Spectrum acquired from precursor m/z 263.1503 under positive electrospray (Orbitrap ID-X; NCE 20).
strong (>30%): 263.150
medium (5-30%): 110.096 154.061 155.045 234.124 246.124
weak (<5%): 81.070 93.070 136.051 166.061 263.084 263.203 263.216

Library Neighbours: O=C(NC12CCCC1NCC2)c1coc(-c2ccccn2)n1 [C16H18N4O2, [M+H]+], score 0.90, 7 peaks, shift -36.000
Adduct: [M+H]+
Neutral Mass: 262.1430
Formula: C13H18N4O2
Fragments: 246.124 C13H16N3O2+; 234.124 C12H16N3O2+; 154.061 C6H8N3O2+; 110.096 C7H12N+
Groups: amide, secondary amine, pyrrolidine
Smiles: O=C(NC1CCNC12CCC2)c1cn(C)c(=O)cn1
Name: N-{5-azaspiro[3.4]octan-8-yl}-4-methyl-5-oxo-4,5-dihydropyrazine-2-carboxamide
